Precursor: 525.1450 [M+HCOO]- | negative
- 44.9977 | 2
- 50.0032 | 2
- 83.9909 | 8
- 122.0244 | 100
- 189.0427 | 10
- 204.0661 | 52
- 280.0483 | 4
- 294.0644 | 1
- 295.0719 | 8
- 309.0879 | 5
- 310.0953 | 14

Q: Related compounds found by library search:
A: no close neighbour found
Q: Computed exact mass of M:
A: 480.1467
Q: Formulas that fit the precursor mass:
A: C24H24N4O5S (+0.1 ppm), C15H27ClF6N2O6 (+1.3 ppm), C12H24F3N8O7P (+2.1 ppm); 179 CHNOPSFCl formulas within 5 ppm
Q: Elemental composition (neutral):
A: C24H24N4O5S
Q: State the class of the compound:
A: Ethers
Q: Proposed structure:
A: COc1cc(Oc2ccnc3cc(OC)c(OC)cc23)ccc1NC(=O)NC(C)c1nccs1
Q: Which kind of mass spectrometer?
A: Orbitrap ID-X
Q: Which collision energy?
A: NCE 60
